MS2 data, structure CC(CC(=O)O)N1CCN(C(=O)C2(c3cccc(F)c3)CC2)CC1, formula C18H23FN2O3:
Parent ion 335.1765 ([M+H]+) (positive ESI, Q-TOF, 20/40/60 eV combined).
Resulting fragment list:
109.046 195
113.108 51
115.055 440
133.046 230
135.061 999
163.056 66
275.155 226
335.177 667
Ion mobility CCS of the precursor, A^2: 176.9
